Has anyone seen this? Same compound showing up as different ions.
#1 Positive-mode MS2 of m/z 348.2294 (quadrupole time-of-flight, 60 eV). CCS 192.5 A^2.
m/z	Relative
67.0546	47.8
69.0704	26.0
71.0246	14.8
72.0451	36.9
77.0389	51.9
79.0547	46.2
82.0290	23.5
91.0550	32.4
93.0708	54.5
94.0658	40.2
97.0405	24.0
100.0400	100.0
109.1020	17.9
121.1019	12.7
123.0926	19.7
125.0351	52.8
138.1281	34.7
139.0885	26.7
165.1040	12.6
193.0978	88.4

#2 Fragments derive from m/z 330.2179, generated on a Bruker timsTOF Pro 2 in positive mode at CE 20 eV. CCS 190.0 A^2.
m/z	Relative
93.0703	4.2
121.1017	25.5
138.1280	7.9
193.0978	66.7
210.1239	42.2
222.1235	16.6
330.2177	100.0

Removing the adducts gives 347.2221 from 348.2294 as [M+H]+; 347.2212 from 330.2179 as [M+H-H2O]+.
Q: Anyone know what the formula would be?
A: C19H29N3O3
Q: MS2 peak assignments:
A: from the [M+H-H2O]+ precursor, 222.1235 C11H16N3O2+; 210.1239 C10H16N3O2+; 193.0978 C10H13N2O2+; 138.1280 C9H16N+; 121.1017 C9H13+
Q: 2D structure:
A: O=C(CCc1nnc(C2CCCC2)o1)N1CCC2(O)CCCCC2C1
